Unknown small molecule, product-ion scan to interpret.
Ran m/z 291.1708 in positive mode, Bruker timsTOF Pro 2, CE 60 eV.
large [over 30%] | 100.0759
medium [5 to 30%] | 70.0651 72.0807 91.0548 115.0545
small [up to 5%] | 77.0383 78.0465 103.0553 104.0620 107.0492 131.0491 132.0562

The [M+H]+ assignment implies a neutral mass of 291.1708 - 1.0073 = 290.1635 Da.
10 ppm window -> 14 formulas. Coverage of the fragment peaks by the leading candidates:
C16H22N2O3 +1.7 ppm, 99%
C10H23N6O2P +5.2 ppm, 92%
C9H19FN8O2 +7.0 ppm, 93%
In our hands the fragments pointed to C16H22N2O3: +1.7 ppm, RDBE 7.
Fragments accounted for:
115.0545 C9H7+, loss of C7H16N2O3
100.0759 C5H10NO+, loss of C11H13NO2; methylene-morpholinium
91.0548 C7H7+, loss of C9H16N2O3
72.0807 C4H10N+, loss of C12H13NO3
70.0651 C4H8N+, loss of C12H15NO3
Output: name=N-[1-(3-methoxyphenyl)cyclopropyl]-2-(morpholin-4-yl)acetamide; formula=C16H22N2O3; smiles=N1(CC(=O)NC2(c3cccc(OC)c3)CC2)CCOCC1
